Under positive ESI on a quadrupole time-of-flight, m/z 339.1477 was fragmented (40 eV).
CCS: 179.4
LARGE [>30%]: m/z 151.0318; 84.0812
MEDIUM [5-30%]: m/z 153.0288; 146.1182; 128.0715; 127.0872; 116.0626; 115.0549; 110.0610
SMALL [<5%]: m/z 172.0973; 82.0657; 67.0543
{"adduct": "[M+H]+", "fragments": "151.0318 C9H8Cl+, 128.0715 C6H10NO2+, 84.0812 C5H10N+", "formula": "C17H23ClN2O3", "name": "N-(4-chloro-2,3-dihydro-1H-inden-1-yl)-3-(2-hydroxyethoxy)piperidine-1-carboxamide", "smiles": "O=C(NC1CCc2c(Cl)cccc21)N1CCCC(OCCO)C1"}
